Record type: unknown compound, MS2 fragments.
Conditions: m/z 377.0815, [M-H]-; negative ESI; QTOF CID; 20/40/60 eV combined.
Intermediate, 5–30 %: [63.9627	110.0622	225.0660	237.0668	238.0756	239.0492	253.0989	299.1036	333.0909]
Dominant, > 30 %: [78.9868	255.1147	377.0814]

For [M-H]- the neutral molecule weighs 377.0815 + 1.0073 = 378.0888.
Taking C17H18N2O6S from the 162 candidates at 10 ppm (+0.6 ppm error, RDBE 10).
Fragment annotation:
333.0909 C16H17N2O4S-, loss of carbon dioxide (CO2)
299.1036 C16H15N2O4-, loss of CH2O2S
255.1147 C15H15N2O2-, loss of C2H2O4S
253.0989 C15H13N2O2-, loss of C2H4O4S
237.0668 C14H9N2O2-, loss of C3H8O4S
78.9868 CH3O2S-, loss of C16H14N2O4
63.9627 O2S-, loss of C17H17N2O4
Cleavage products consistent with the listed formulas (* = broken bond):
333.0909 *c1cc(CNC(=O)c2ccc3c(c2)CCN3S(C)(=O)=O)oc1C
299.1036 *N1CCc2cc(C(=O)NCc3cc(C(=O)O)c(C)o3)ccc21
255.1147 *c1cc(CNC(=O)c2ccc3c(c2)CCN3*)oc1C
253.0989 *c1cc(CNC(=O)c2ccc3c(c2)CCN3*)oc1C
Everything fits Cc1oc(CNC(=O)c2ccc3c(c2)CCN3S(C)(=O)=O)cc1C(=O)O, a C17H18N2O6S molecule.
